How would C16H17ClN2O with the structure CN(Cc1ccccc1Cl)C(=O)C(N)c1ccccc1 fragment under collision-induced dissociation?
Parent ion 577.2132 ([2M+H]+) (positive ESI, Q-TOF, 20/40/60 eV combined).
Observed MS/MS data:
106.0662 16
125.0160 9
154.0417 17
156.0602 7
244.0894 10
289.1102 100
CCS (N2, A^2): 229.8
